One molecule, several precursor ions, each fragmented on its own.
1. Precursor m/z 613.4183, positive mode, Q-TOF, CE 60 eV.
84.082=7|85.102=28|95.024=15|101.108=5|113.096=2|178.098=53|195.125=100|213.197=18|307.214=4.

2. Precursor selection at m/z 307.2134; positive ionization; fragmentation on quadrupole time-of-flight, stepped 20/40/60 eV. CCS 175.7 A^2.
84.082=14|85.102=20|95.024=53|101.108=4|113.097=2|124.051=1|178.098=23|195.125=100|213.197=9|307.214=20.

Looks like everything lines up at 306.2055 from 613.4183 as [2M+H]+; 306.2061 from 307.2134 as [M+H]+ neutral.
1. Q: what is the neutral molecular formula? C16H26N4O2
2. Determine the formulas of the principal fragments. from the [2M+H]+ precursor, 213.197 C12H25N2O+, 195.125 C9H15N4O+, 178.098 C9H12N3O+, 95.024 C4H3N2O+, 85.102 C6H13+
3. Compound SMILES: CC(C(=O)NC1CCN(C(=O)c2cn[nH]c2)CC1)C(C)(C)C
